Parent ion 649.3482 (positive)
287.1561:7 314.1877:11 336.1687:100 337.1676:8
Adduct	[2M+Na]+
Formula	C18H23N3O2
Precursor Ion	C36H46N6NaO4+
Instrument	Bruker timsTOF Pro 2
Collision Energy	40 eV
Ccs	242.3
